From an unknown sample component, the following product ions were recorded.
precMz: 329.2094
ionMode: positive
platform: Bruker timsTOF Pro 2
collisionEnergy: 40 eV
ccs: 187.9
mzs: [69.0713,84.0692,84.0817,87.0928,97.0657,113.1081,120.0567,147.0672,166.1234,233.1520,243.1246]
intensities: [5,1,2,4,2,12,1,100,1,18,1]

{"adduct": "[M+H]+", "formula": "C17H24N6O", "smiles": "C1CCCC1C(=O)N1CCN(CCNc2nccnc2C#N)CC1", "name": "3-{[2-(4-cyclopentanecarbonylpiperazin-1-yl)ethyl]amino}pyrazine-2-carbonitrile"}
